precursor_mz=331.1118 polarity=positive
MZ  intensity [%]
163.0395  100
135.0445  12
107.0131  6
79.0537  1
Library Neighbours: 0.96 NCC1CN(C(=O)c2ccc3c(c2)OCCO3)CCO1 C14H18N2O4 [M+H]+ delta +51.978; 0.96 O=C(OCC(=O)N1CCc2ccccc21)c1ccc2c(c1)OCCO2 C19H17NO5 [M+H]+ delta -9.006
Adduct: [M+H]+
Neutral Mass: 330.1038
Formula: C17H18N2O3S
Name: 1-(2,3-dihydro-1,4-benzodioxine-6-carbonyl)-2-(1,3-thiazol-2-yl)piperidine
Smiles: O=C(c1ccc2c(c1)OCCO2)N1CCCCC1c1nccs1
Instrument: Bruker timsTOF Pro 2
Collision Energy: 40 eV
Ccs: 175.3
